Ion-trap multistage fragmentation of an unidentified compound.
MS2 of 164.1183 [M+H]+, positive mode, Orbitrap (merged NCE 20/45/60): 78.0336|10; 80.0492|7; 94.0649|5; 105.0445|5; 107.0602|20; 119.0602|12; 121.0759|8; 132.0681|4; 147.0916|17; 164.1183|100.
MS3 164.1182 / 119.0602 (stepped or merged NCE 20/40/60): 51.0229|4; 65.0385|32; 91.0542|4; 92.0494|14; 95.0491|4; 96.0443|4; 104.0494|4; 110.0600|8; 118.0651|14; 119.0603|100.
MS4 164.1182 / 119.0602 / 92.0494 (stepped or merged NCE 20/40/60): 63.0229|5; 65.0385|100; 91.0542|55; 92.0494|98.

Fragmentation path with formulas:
C9H14N3+, minus C2H7N gives C7H7N2+, minus CHN gives C6H6N+
Q: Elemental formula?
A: C9H13N3
Q: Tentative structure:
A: NC1CCN(c2cccnc2)C1
